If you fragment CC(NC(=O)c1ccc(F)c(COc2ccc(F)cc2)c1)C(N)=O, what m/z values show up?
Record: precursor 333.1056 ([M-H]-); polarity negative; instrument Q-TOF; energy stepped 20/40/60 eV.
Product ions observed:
m/z | Intensität | Zuordnung
:-: | :-: | :-:
91.019 | 3.8 | C6H3O-
111.025 | 73.1 | C6H4FO-
113.036 | 12.3 | C4H5N2O2-
163.044 | 2.7 | C9H6FNO-
176.052 | 4.1 | C10H7FNO-
178.067 | 9.3 | C10H9FNO-
205.055 | 7.6 | C11H8FNO2-
221.074 | 28.9 | C11H10FN2O2-
222.081 | 42.0 | C11H11FN2O2-
333.106 | 100.0 | C17H15F2N2O3-
Ion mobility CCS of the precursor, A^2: 182.0
